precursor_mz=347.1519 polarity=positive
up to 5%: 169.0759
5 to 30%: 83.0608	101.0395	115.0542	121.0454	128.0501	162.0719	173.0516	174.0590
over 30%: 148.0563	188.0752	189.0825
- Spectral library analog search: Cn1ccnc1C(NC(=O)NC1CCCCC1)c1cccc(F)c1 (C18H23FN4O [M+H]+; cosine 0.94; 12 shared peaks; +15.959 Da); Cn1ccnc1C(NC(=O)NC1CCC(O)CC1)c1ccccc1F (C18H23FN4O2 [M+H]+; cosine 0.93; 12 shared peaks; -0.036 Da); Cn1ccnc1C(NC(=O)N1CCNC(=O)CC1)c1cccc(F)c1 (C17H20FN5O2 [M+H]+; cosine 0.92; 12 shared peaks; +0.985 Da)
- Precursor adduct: [M+H]+
- Composition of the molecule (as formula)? C17H19FN4O3
- Note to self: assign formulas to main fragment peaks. 189.0825 C11H10FN2+, 188.0752 C11H9FN2+, 173.0516 C10H6FN2+
- Resolved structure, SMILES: Cn1ccnc1C(NC(=O)NC1CC(C(=O)O)C1)c1ccccc1F
- State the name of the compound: (1s,3s)-3-({[(2-fluorophenyl)(1-methyl-1H-imidazol-2-yl)methyl]carbamoyl}amino)cyclobutane-1-carboxylic acid
- MS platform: Bruker timsTOF Pro 2
- Which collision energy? 60 eV
- CCS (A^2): 178.5
